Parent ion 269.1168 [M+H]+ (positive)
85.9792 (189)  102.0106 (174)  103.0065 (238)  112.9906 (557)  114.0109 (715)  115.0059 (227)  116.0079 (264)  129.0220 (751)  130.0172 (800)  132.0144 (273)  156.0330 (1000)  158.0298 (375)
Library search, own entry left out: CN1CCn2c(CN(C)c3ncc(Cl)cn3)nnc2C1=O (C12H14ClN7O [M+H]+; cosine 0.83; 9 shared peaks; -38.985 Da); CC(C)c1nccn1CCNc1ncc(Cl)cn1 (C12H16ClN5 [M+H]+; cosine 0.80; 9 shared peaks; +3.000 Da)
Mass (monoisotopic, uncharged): 268.1091
Elemental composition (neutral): C12H17ClN4O
Main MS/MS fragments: 156.0330 C6H7ClN3+, 130.0172 C4H5ClN3+, 115.0059 C4H4ClN2+, 112.9906 C4H2ClN2+
Proposed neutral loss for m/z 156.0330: C6H11NO
From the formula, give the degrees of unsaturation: 6
Candidate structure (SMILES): CC(Nc1ncc(Cl)cn1)C(=O)NC1CCCC1
MS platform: Bruker timsTOF Pro 2
Collision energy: 60 eV
Collision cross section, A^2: 163.1
